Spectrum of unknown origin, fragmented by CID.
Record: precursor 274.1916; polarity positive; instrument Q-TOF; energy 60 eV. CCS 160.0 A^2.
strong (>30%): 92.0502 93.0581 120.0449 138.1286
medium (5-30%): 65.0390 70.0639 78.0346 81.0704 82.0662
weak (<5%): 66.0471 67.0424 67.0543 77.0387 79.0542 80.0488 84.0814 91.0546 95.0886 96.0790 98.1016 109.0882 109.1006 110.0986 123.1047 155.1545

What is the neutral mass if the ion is [M+H]+? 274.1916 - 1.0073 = 273.1843 Da.
Considering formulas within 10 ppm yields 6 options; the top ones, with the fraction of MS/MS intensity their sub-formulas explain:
C16H23N3O +0.8 ppm, 95%
C13H24FN3O2 -3.4 ppm, 52%
C14H28NO2P -5.3 ppm, 52%
C9H20FN9 +6.4 ppm, 79%
Given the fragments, C16H23N3O is the most plausible formula (+0.8 ppm; RDBE 7).
Assigned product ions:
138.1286 C9H16N+, loss of C7H8N2O
120.0449 C7H6NO+, loss of C9H18N2
93.0581 C6H7N+, loss of C10H17N2O
92.0502 C6H6N+, loss of C10H18N2O
65.0390 C5H5+, loss of C11H19N3O
Annotation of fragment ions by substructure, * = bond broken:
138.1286 *CCC(CC*)C1CCNC1
120.0449 *C(=O)Cc1cccnc1
93.0581 *Cc1cccnc1
92.0502 *Cc1cccnc1
Identified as O=C(Cc1cccnc1)N1CCC(C2CCNC2)CC1 (molecular formula C16H23N3O).
